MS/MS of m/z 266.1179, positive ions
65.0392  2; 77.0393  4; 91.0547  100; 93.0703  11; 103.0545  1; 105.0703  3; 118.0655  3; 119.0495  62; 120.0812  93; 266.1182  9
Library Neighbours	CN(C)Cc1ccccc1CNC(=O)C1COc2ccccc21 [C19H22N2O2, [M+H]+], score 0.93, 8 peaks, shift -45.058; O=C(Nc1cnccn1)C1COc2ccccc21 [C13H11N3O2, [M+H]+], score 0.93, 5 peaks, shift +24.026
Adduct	[M+H-H2O]+
Candidate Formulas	C17H17NO3 (+1.2 ppm), C11H18N5O2P (+4.9 ppm), C15H16F3NO (+9.9 ppm); 26 CHNOPSFCl formulas within 10 ppm
Formula	C17H17NO3
Fragments	120.0812 C8H10N+; 119.0495 C8H7O+; 118.0655 C8H8N+; 93.0703 C7H9+; 91.0547 C7H7+; 77.0393 C6H5+
Diagnostic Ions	91.0547 = benzyl/tropylium; 77.0393 = phenyl
Rdbe	10
Groups	amide; alcohol; benzene ring
Smiles	O=C(NCc1ccccc1CO)C1COc2ccccc21
Instrument	Bruker timsTOF Pro 2
Collision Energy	20/40/60 eV combined
Ccs	160.1
